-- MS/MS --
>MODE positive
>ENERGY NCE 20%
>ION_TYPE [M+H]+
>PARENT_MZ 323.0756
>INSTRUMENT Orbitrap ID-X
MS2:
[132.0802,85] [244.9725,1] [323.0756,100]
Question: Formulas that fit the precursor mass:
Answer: C16H13ClF2N2O (-0.4 ppm), C14H9F3N4O2 (+1.7 ppm), C14H17F3OS2 (+3.2 ppm), C7H20FN4O3PS2 (-4.7 ppm); 41 CHNOPSFCl formulas within 5 ppm
Question: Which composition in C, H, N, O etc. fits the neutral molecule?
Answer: C16H13ClF2N2O
Question: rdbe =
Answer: 10
Question: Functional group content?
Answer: amide, benzene ring, pyridine, aryl fluoride, aryl chloride
Question: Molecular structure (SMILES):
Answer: C(=O)(NC1CCc2ncccc2C1)c1cc(F)c(Cl)cc1F
